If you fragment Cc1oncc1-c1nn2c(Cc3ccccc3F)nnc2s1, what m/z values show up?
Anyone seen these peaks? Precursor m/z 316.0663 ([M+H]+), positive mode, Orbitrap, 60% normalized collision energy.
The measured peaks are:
[
'109.0447': 1.00
'209.0419': 0.20
'43.0178': 0.19
'83.9901': 0.17
'190.0434': 0.16
'136.0556': 0.15
'73.9931': 0.13
'135.0478': 0.06
]
